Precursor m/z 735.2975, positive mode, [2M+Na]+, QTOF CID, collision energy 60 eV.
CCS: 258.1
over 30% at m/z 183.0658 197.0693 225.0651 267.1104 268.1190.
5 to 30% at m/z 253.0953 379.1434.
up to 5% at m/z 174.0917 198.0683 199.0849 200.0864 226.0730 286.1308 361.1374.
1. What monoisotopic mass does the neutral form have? 356.1536
2. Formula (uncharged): C20H21FN2O3
3. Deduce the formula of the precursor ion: C40H42F2N4NaO6+
4. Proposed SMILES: CC(C)(Oc1ccc(F)cc1)C(=O)N1CCCc2c(C(N)=O)cccc21
